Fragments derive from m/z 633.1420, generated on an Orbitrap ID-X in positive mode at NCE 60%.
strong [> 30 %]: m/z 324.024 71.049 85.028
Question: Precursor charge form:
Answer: [M+Na]+
Question: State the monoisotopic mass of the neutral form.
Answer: 610.1534
Question: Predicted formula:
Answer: C27H30O16
Question: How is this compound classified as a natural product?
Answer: Shikimates and Phenylpropanoids > Flavonoids
Question: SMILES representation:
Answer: CC1OC(OCC2OC(Oc3c(-c4ccc(O)c(O)c4)oc4cc(O)cc(O)c4c3=O)C(O)C(O)C2O)C(O)C(O)C1O
